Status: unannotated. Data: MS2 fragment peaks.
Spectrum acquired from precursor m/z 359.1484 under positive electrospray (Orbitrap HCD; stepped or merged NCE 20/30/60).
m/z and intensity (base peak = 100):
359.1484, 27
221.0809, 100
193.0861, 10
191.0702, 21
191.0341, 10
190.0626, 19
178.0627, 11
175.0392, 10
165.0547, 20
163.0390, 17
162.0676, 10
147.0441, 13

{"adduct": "[M+H]+", "neutral_mass": "358.1416", "precursor_ion": "C20H23O6+", "formula": "C20H22O6", "name": "MD2-IN-1", "smiles": "C(=O)(C=Cc1cc(OC)c(OC)c(OC)c1)c1ccc(OC)c(OC)c1"}
